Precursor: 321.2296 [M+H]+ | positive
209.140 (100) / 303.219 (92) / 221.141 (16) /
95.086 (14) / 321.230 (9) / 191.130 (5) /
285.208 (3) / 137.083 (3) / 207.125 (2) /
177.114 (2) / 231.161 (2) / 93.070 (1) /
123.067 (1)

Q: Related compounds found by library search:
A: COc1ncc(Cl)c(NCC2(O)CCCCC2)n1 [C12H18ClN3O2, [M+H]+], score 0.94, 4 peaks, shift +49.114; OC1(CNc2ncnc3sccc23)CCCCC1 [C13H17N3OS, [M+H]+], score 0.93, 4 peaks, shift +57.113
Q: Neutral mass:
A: 320.2212
Q: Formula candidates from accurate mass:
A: C15H33N2O3P (-1.7 ppm), C17H28N4O2 (+3.4 ppm), C12H26F2N8 (-7.9 ppm); 12 CHNOPSFCl formulas within 10 ppm
Q: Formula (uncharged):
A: C17H28N4O2
Q: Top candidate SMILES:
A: OCC1CCCN(c2cc(NCC3(O)CCCCC3)ncn2)C1
Q: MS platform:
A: Bruker timsTOF Pro 2
Q: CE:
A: 40 eV
